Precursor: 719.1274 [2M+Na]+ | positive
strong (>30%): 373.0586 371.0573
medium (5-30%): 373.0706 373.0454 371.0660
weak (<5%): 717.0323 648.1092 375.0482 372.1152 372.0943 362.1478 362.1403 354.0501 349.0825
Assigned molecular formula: C17H17ClN2O2S
Precursor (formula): C34H34Cl2N4NaO4S2+
Double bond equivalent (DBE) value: 10
MS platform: Bruker timsTOF Pro 2
Which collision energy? 20 eV
Collision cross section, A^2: 244.4
